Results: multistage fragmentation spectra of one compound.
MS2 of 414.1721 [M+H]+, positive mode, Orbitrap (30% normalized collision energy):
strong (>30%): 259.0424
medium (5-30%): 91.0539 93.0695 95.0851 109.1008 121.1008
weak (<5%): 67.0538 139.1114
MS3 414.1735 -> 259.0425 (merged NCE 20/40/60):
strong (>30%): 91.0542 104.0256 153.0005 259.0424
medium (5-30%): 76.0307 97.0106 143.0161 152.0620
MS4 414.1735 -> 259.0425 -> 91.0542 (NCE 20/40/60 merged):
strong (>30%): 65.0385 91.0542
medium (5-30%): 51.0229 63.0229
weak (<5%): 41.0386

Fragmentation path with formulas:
C23H28NO4S+ -(C9H17NO)-> C14H11O3S+ -(C7H4O3S)-> C7H7+
FORMULA	C23H27NO4S
SMILES	CC1(CNC(=O)c2cccc(S(=O)(=O)Cc3ccccc3)c2)CCOC1C1CC1
